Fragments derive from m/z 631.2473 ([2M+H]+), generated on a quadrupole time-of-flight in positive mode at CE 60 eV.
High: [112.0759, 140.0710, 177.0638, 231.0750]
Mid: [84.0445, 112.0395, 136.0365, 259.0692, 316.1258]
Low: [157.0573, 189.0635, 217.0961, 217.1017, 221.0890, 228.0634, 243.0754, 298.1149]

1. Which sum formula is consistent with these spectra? C14H16F3N3O2
2. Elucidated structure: CCN1CC(C(=O)N(CC(F)(F)F)c2ccccn2)CC1=O
